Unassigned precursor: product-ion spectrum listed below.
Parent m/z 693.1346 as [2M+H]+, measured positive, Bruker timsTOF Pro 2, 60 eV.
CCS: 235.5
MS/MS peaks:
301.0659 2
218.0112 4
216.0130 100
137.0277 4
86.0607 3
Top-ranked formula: C13H15FN2O6S
Top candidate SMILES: O1CCN(C(=O)c2ccc(F)c(NS(C)(=O)=O)c2)C(C(=O)O)C1
